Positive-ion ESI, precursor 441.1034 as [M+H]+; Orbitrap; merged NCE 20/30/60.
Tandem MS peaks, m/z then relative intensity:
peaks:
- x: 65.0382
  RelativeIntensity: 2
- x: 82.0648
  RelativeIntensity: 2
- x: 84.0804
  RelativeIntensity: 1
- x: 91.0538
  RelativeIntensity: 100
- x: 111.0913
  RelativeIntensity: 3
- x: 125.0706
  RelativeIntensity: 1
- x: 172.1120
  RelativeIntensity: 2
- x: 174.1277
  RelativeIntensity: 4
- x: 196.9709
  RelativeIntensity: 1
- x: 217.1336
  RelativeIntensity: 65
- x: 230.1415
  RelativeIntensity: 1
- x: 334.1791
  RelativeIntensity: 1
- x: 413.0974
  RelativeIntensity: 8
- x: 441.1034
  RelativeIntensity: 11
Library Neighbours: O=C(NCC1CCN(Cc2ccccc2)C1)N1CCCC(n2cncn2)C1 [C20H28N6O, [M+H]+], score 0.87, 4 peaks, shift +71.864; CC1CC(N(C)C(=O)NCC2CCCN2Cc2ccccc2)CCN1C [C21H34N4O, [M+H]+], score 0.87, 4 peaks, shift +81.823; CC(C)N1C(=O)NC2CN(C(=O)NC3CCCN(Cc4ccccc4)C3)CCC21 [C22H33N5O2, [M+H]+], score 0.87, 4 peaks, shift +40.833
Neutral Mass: 440.0960
Formula: C20H21BrN6O
Fragments: 217.1336 C13H17N2O+; 174.1277 C12H16N+; 111.0913 C6H11N2+; 91.0538 C7H7+
Smiles: O=C(NC1CCN(Cc2ccccc2)CC1)c1nnn(-c2ccc(Br)cc2)n1
